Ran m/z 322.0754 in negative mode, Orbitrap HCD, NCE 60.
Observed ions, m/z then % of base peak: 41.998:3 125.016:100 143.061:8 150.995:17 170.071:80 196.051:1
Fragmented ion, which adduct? [M-H]-. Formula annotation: C18H14ClN3O. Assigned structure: O=C(Cc1ccc(Cl)cc1)Nc1cnc(-c2ccccc2)nc1.
